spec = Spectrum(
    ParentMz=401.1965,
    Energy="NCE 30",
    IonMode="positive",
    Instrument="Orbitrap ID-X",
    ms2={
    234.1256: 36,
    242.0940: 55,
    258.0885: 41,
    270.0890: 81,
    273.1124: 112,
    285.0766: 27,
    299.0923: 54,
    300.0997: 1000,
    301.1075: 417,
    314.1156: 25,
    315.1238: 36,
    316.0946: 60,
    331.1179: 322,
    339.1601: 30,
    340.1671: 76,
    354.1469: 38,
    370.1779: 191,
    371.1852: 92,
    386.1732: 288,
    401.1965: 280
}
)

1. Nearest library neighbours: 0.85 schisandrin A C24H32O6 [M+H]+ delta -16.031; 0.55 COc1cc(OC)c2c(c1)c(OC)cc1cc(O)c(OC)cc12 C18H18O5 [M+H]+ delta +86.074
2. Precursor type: [M+H]+
3. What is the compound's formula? C23H28O6
4. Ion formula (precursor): C23H29O6+
5. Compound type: Tannins / Hydrolyzable tannins
6. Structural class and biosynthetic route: Shikimates and Phenylpropanoids; Lignans
7. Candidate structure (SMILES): c12c(cc(OC)c(OC)c1OC)CC(C)C(C)Cc1cc3c(c(OC)c1-2)OCO3
8. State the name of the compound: Schisandrin B
9. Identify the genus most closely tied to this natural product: Schisandra
